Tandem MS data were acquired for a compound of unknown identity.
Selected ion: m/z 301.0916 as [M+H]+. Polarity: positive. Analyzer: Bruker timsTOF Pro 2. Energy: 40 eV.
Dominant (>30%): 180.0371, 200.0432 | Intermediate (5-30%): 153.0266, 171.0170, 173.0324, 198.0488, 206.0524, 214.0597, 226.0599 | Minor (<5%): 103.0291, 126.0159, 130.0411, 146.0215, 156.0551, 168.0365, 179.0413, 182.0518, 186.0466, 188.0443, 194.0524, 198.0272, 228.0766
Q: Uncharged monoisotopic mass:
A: 300.0834
Q: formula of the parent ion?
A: C12H12F3N4O2+
Q: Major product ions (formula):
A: 214.0597 C9H7F3N3+; 206.0524 C10H6F2N3+; 200.0432 C8H5F3N3+; 198.0272 C8H3F3N3+; 194.0524 C9H6F2N3+; 180.0371 C8H4F2N3+; 173.0324 C7H4F3N2+; 171.0170 C7H2F3N2+
Q: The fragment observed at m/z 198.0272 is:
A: C8H3F3N3+
Q: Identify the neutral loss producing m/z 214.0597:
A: C3H5NO2
Q: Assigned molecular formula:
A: C12H11F3N4O2
Q: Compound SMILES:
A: N#Cc1ccc(C(F)(F)F)nc1N1CC(OCC(N)=O)C1
